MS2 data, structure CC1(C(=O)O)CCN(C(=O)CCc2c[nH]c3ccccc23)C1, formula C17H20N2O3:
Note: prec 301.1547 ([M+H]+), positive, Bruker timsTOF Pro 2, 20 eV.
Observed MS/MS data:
strong (>30%): 130.0869 301.1558 130.0657 172.0763
medium (5-30%): 112.0765 172.0972
weak (<5%): 84.0815
CCS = 169.7
